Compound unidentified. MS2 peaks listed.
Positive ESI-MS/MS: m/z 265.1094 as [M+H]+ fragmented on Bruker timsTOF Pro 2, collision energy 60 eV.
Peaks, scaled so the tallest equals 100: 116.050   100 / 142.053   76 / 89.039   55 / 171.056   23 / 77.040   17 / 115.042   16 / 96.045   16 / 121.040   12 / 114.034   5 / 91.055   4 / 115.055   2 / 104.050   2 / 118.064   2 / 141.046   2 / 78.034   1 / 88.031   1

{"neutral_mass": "264.1011", "fragments": "171.056 C10H7N2O+; 142.053 C9H6N2+; 77.040 C6H5+", "formula": "C15H12N4O", "smiles": "O=C(Nc1ccncc1)c1ccn(-c2ccccc2)n1"}
